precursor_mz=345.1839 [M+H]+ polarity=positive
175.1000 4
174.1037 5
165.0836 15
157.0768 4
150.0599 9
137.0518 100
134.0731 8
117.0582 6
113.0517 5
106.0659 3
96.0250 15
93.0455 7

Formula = C17H21FN6O
Fragments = 165.0836 C9H10FN2+, 150.0599 C8H7FN2+, 137.0518 C7H6FN2+, 113.0517 C5H6FN2+, 96.0250 C5H3FN+
Groups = amide; pyridine; pyrrolidine; pyrimidine; aryl fluoride
Smiles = CNC(=O)c1nc(C)c(C)c(N2CCC(Nc3ncccc3F)C2)n1
Name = 4-[(3R)-3-[(3-fluoropyridin-2-yl)amino]pyrrolidin-1-yl]-N,5,6-trimethylpyrimidine-2-carboxamide
Instrument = Bruker timsTOF Pro 2
Collision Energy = 60 eV
Ccs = 185.0
